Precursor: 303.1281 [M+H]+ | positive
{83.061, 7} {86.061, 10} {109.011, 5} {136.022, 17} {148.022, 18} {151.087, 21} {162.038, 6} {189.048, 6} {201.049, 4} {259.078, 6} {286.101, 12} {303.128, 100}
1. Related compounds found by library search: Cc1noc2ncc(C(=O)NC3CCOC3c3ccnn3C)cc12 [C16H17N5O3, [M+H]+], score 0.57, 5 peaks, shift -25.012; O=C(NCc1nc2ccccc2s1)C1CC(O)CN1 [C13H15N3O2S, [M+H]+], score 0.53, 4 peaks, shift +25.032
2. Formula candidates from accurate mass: C15H18N4OS (+2.3 ppm), C12H16F6N2 (-3.1 ppm), C9H20F2N4O3S (-5.3 ppm), C9H18ClF3N6 (-8.4 ppm), C8H19FN4O7 (-9.8 ppm); 40 CHNOPSFCl formulas within 10 ppm
3. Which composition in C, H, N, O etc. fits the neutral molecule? C15H18N4OS
4. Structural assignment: O=C1CC2(CNC2)N(Cc2nc3ccccc3s2)CCN1
5. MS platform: Bruker timsTOF Pro 2
6. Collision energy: stepped 20/40/60 eV
7. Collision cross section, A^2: 165.6
